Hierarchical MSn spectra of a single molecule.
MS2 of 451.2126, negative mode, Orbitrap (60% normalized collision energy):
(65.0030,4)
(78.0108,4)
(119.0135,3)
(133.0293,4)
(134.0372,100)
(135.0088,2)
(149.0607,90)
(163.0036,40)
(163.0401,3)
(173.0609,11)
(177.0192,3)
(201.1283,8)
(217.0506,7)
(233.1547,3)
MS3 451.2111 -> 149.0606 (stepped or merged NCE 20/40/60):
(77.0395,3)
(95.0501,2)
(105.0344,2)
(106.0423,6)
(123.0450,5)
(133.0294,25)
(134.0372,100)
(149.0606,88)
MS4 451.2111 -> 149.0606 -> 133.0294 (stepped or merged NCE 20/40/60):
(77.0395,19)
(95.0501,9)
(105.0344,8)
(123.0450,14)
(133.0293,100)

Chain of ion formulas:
C27H31O6- -(C18H22O4)-> C9H9O2- -(CH4)-> C8H5O2-
Precursor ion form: [M-H]-
Anyone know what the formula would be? C27H32O6
Classification: Flavonoids / Flavans
Structure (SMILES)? C=C(C)C(CC=C(C)C)Cc1c(O)cc(OC)c2c1OC(c1ccc(O)cc1OC)CC2=O
Which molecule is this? (2S)-2'-methoxykurarinone
